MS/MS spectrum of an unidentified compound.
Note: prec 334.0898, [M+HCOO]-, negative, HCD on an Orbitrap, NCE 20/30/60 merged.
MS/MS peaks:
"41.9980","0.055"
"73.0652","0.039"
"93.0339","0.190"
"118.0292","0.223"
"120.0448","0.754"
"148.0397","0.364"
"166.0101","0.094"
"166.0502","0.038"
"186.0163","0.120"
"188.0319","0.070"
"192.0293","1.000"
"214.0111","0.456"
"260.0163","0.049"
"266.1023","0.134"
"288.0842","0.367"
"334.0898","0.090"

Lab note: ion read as [M+HCOO]-, so M = 334.0898 - 44.9982 = 289.0916 Da.
Even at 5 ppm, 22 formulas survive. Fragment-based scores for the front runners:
C16H13F2NO2 +0.6 ppm, 70%
C9H13F2N7S -1.8 ppm, 71%
C6H11F4N7O2 +1.9 ppm, 61%
C11H11N7O3 -2.6 ppm, 80%
C13H14F3NO3 -3.4 ppm, 97%
Fragment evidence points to C13H14F3NO3; deviation -3.4 ppm, 6 rings plus double bonds.
Key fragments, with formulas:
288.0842 C13H13F3NO3-, loss of formic acid from the adduct (CH2O2)
166.0101 C8H2F2NO-, loss of C6H13FO4
148.0397 C8H6NO2-, loss of C6H9F3O3
120.0448 C7H6NO-, loss of C7H9F3O4
118.0292 C7H4NO-, loss of C7H11F3O4
73.0652 C4H9O-, loss of C10H6F3NO4
41.9980 CNO-, loss of C13H15F3O4; cyanate
Annotated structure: tert-Butyl (3-formyl-5-(trifluoromethyl)phenyl)carbamate (C13H14F3NO3), CC(C)(C)OC(=O)Nc1cc(C=O)cc(C(F)(F)F)c1
